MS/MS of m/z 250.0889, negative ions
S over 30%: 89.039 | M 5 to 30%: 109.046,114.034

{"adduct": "[M-H]-", "formula": "C13H14FNO3", "smiles": "Cc1ccc(C(=O)N2CCC(C(=O)O)C2)cc1F", "instrument": "Bruker timsTOF Pro 2", "collision_energy": "60 eV", "ccs": "225.2"}
